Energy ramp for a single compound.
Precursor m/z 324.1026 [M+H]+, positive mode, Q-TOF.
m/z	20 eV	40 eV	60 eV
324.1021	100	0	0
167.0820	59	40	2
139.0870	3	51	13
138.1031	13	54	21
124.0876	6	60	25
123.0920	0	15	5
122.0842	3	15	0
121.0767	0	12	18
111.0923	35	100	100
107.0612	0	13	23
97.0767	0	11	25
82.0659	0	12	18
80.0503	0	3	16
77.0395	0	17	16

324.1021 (C14H18N3O4S+) dominates at low energy and 111.0923 (C6H11N2+) at high energy.
- Annotate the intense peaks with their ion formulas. 167.0820 C8H11N2O2+, 139.0870 C7H11N2O+, 138.1031 C7H12N3+, 124.0876 C6H10N3+, 123.0920 C7H11N2+, 122.0842 C7H10N2+, 121.0767 C7H9N2+, 111.0923 C6H11N2+
- Predicted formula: C14H17N3O4S
- Which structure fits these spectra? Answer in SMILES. Cc1nn(C)c(C)c1C(NS(=O)(=O)c1ccccc1)C(=O)O
- What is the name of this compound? 2-benzenesulfonamido-2-(1,3,5-trimethyl-1H-pyrazol-4-yl)acetic acid
